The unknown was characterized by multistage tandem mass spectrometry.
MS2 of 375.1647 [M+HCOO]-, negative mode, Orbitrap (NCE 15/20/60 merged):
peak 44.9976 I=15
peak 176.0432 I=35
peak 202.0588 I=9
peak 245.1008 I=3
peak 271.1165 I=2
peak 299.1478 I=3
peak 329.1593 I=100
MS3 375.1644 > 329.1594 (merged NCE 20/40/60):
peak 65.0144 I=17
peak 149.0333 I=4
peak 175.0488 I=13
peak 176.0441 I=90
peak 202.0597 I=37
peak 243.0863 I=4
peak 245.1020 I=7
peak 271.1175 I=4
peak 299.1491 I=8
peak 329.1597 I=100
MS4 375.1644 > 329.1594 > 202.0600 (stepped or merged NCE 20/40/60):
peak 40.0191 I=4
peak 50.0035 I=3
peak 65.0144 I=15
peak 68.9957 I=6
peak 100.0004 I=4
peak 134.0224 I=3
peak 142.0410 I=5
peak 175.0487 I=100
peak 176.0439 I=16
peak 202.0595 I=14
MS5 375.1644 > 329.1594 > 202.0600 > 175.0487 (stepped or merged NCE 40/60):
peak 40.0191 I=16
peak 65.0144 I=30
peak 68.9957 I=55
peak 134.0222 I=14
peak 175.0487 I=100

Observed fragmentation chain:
C16H22F3N4O3- -(CH2O2)-> C15H20F3N4O- -(C7H13NO)-> C8H7F3N3- -(CHN)-> C7H6F3N2-
FORMULA	C15H21F3N4O
SMILES	Cc1nc(NC2CCN(C3CCOCC3)C2)cc(C(F)(F)F)n1
